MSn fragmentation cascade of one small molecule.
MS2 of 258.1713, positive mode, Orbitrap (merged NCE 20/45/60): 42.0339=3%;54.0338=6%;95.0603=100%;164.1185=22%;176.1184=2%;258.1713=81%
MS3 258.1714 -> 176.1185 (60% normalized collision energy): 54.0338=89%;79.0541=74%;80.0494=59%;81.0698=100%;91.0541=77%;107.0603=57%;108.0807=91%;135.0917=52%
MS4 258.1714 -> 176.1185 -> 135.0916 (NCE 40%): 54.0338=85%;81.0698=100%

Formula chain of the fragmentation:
C14H20N5+ -(C4H6N2)-> C10H14N3+ -(C2H3N)-> C8H11N2+
Question: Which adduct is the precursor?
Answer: [M+H]+
Question: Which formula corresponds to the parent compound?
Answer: C14H19N5
Question: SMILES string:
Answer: Cc1nc2c(c(NCc3cnn(C)c3)n1)CCCC2
